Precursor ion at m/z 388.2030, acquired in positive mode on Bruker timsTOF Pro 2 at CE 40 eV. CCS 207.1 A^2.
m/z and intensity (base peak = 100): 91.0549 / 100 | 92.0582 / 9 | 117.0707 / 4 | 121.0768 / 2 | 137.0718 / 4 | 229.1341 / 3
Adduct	[M+H]+
Candidate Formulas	C13H30FN5O5S (+1.4 ppm), C12H29N5O9 (-2.1 ppm), C24H25N3O2 (+2.7 ppm), C15H32Cl2FN5O (-2.8 ppm), C17H35Cl2NO4 (+3.6 ppm); 71 CHNOPSFCl formulas within 10 ppm
Formula	C24H25N3O2
Fragments	137.0718 C7H9N2O+; 117.0707 C9H9+; 91.0549 C7H7+
Rdbe	14
Smiles	C1CC(C(=O)NC2CC2c2ccccc2)C(c2cnn(Cc3ccccc3)c2)O1
Name	(2S,3S)-2-(1-benzyl-1H-pyrazol-4-yl)-N-(2-phenylcyclopropyl)oxolane-3-carboxamide
